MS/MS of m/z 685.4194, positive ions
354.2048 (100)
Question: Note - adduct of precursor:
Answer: [2M+Na]+
Question: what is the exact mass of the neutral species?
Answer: 331.2147
Question: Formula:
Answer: C20H29NO3
Question: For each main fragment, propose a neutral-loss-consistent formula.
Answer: 354.2048 C20H29NNaO3+
Question: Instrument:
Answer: Bruker timsTOF Pro 2
Question: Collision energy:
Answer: stepped 20/40/60 eV
Question: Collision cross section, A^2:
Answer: 254.1
